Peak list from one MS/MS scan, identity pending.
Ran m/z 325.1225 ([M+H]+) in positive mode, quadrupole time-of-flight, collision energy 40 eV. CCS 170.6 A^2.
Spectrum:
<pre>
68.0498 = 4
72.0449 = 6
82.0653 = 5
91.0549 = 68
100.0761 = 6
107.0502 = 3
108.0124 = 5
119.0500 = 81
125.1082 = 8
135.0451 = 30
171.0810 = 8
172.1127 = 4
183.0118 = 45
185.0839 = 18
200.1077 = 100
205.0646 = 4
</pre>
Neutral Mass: 324.1144
Precursor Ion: C15H21N2O4S+
Fragments: 183.0118 C8H7O3S+, 125.1082 C7H13N2+, 119.0500 C8H7O+, 108.0124 C2H6NO2S+, 100.0761 C5H10NO+, 91.0549 C7H7+, 82.0653 C5H8N+, 72.0449 C3H6NO+
Diagnostic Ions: 91.0549 = benzyl/tropylium
Formula: C15H20N2O4S
Rdbe: 7
Groups: amide; sulfonamide; benzene ring; pyrrolidine
Smiles: CN(C)C(=O)C1CCN(S(=O)(=O)c2cccc3c2OCC3)C1
